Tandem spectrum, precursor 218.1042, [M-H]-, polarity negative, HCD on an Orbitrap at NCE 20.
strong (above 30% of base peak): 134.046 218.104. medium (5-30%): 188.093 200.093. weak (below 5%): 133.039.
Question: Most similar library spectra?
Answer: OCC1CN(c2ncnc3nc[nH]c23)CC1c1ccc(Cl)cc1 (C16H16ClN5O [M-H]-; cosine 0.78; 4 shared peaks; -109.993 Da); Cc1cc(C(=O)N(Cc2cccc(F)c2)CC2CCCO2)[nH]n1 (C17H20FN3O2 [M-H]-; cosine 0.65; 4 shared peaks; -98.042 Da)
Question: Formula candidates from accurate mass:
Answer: C10H21NS2 (-0.3 ppm), C10H13N5O (-2.4 ppm), C5H13F4N5 (+3.5 ppm), C9H17NO5 (+3.7 ppm)
Question: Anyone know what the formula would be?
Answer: C10H13N5O
Question: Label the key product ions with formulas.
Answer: 200.093 C10H10N5-, 188.093 C9H10N5-, 134.046 C5H4N5-
Question: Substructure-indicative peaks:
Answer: 134.046 = deprotonated adenine
Question: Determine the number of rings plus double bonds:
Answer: 7
Question: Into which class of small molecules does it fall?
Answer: Organoheterocyclic compounds / Imidazopyrimidines
Question: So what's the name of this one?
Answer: trans-Zeatin
Question: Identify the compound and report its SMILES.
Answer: CC(=CCNc1ncnc2nc[nH]c12)CO
Question: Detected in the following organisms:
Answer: Zea mays, Solanum lycopersicum and 12 more
